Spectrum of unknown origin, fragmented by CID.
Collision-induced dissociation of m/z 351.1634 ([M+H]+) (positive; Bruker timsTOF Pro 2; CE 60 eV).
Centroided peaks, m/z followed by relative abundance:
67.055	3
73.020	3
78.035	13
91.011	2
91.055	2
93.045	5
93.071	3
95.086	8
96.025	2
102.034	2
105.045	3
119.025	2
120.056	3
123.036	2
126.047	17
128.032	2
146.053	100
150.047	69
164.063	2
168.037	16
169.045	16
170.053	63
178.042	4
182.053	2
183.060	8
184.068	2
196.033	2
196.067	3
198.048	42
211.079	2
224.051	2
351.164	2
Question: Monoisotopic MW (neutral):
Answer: 350.1554
Question: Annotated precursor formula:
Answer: C17H21F2N4O2+
Question: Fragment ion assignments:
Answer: 198.048 C8H6F2N3O+; 170.053 C7H6F2N3+; 168.037 C7H4F2N3+; 150.047 C7H5FN3+; 120.056 C6H6N3+; 95.086 C7H11+
Question: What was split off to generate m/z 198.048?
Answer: C9H15NO
Question: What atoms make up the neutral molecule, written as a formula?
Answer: C17H20F2N4O2
Question: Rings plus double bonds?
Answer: 9
Question: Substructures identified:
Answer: amide, pyridine
Question: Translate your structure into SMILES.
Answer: O=C(c1ccc2nnc(C(F)F)n2c1)N1CCOCC2(CCCC2)C1
